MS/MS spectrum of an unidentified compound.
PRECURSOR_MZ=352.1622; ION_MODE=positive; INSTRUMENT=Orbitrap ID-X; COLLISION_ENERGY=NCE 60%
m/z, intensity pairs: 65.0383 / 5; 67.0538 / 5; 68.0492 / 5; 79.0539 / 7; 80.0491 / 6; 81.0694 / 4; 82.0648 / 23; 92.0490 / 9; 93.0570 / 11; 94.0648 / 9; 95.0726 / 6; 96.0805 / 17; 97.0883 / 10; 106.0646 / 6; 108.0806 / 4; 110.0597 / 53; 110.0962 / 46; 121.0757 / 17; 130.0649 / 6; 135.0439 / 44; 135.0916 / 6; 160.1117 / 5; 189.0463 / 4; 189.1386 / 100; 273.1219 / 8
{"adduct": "[M+H]+", "formula": "C18H20F3N3O", "smiles": "FC(F)(F)c1cccc(OCC2CCN(Cc3ccccn3)CC2)n1"}
